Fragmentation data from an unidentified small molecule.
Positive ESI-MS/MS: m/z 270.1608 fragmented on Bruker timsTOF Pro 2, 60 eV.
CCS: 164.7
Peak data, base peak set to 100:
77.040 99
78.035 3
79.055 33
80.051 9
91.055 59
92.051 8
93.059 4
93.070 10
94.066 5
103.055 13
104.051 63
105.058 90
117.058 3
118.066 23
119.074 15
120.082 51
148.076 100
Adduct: [M+H]+
Formula: C16H19N3O
Groups: amide; aniline nitrogen; benzene ring; pyridine
Smiles: n1ccccc1CN(C)C(=O)c1ccc(N(C)C)cc1
